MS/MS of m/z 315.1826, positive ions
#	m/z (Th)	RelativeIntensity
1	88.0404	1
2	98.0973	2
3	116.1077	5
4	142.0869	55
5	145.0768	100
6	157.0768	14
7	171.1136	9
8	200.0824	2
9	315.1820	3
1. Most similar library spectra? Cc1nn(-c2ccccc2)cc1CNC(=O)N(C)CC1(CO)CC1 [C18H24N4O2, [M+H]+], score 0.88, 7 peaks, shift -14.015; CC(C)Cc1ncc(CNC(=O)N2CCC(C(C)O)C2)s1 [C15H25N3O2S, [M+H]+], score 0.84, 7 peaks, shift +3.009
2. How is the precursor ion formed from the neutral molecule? [M+H]+
3. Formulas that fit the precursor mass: C8H24FN8O2P (+3.0 ppm), C17H22N4O2 (+3.3 ppm), C14H26N4O2S (-7.4 ppm); 27 CHNOPSFCl formulas within 10 ppm
4. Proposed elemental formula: C17H22N4O2
5. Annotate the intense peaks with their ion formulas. 171.1136 C8H15N2O2+, 157.0768 C10H9N2+, 145.0768 C9H9N2+, 142.0869 C7H12NO2+, 116.1077 C6H14NO+
6. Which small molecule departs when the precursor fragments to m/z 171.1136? C9H8N2
7. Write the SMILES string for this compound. O=C(NCc1cnn(-c2ccccc2)c1)N1CCCC(CO)C1
8. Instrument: Bruker timsTOF Pro 2
9. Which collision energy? 20 eV
10. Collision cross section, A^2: 180.8
